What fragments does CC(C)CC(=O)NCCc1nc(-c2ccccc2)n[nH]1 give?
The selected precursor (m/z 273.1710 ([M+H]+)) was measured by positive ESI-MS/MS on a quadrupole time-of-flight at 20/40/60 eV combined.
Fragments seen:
77.039 [56] <C6H5+>,
92.050 [32] <C6H6N+>,
104.050 [154],
119.061 [70],
160.087 [127] <C9H10N3+>,
172.087 [999] <C10H10N3+>,
189.114 [895] <C10H13N4+>,
255.161 [91] <C15H19N4+>,
273.171 [346] <C15H21N4O+>
CCS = 166.4
